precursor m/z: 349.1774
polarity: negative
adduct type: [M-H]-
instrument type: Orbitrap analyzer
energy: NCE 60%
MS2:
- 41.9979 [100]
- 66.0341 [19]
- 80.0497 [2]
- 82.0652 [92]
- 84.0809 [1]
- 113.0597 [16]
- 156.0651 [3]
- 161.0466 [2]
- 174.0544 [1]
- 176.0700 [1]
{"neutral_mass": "350.1842", "precursor_ion": "C18H25N2O5-", "fragments": "41.9979 CNO-", "diagnostic_ions": "41.9979 = cyanate", "formula": "C18H26N2O5", "rdbe": "7", "class": "Organic acids and derivatives / Carboxylic acids and derivatives", "groups": "carboxylic acid; methoxy; urea; benzene ring", "smiles": "C(C(C)C)C(NC(=O)N1CCc2cc(OC)c(OC)cc2C1)C(=O)O", "name": "N-[(6,7-dimethoxy-3,4-dihydroisoquinolin-2(1H)-yl)carbonyl]-L-leucine"}
